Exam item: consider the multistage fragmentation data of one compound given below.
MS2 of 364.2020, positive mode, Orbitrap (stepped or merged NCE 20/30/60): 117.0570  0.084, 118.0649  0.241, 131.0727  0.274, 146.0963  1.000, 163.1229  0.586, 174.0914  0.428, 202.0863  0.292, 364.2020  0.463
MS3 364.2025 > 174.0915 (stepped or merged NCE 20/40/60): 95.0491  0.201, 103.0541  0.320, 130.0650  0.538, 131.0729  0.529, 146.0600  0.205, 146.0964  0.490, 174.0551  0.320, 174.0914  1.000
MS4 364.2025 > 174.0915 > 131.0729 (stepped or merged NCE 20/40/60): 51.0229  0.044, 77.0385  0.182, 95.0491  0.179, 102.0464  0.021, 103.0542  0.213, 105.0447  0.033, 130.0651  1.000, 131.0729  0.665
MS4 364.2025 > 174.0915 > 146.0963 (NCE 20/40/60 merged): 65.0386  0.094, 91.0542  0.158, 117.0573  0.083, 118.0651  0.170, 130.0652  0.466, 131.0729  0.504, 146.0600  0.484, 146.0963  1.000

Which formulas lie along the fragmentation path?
C22H26N3O2+ -(C11H14N2O)-> C11H12NO+ -(C2H3O)-> C9H9N+
C22H26N3O2+ -(C11H14N2O)-> C11H12NO+ -(CO)-> C10H12N+
adduct: [M+H]+
formula: C22H25N3O2
smiles: CCOc1cccc2[nH]cc(CC(=O)NCC3(c4ccccn4)CCC3)c12
name: 2-(4-ethoxy-1H-indol-3-yl)-N-{[1-(pyridin-2-yl)cyclobutyl]methyl}acetamide
